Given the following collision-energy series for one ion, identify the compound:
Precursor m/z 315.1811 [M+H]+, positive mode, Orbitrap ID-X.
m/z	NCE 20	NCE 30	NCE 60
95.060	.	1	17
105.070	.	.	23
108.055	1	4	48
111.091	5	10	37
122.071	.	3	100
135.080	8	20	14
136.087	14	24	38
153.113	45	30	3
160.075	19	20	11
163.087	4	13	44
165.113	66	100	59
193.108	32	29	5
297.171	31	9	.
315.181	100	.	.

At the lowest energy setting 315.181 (C17H23N4O2+) is the base peak; at the highest, 122.071 (C6H8N3+) is.
Assign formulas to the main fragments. 297.171 C17H21N4O+; 193.108 C9H13N4O+; 165.113 C8H13N4+; 163.087 C9H11N2O+; 160.075 C10H10NO+; 153.113 C7H13N4+; 136.087 C7H10N3+; 135.080 C9H11O+
Best-fit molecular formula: C17H22N4O2
Canonical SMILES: CCn1ncc(C=NNC(=O)COc2cc(C)cc(C)c2)c1C
